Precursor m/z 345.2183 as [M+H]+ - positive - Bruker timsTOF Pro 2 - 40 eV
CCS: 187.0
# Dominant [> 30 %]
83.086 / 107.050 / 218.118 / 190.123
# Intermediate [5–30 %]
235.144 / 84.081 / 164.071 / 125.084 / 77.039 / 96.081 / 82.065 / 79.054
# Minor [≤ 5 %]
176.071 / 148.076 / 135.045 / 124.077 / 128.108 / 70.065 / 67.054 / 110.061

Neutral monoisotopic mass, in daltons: 344.2100. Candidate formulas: C13H28N8OS (+1.0 ppm), C20H28N2O3 (+3.0 ppm), C20H31ClF2 (+8.1 ppm); 26 CHNOPSFCl formulas within 10 ppm. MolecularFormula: C20H28N2O3. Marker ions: 84.081 = tetrahydropyridinium (piperidine type), 77.039 = phenyl. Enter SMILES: O=C(NC1CCN(C(=O)COc2ccccc2)CC1)C1CCCCC1. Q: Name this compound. N-[1-(2-phenoxyacetyl)piperidin-4-yl]cyclohexanecarboxamide.
